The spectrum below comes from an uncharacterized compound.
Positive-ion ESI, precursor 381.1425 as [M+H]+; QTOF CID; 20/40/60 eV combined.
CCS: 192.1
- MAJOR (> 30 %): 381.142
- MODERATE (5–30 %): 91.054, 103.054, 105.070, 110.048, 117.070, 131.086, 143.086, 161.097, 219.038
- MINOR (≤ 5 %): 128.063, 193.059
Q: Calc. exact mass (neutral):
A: 380.1348
Q: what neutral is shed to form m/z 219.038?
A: C11H14O
Q: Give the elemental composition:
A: C19H19F3N2O3
Q: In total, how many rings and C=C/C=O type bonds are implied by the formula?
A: 10
Q: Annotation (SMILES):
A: FC(F)(F)COc1ccc(NC(=O)C2(c3ccccc3)CCOCC2)cn1
Q: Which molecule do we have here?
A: 4-phenyl-N-[6-(2,2,2-trifluoroethoxy)pyridin-3-yl]oxane-4-carboxamide
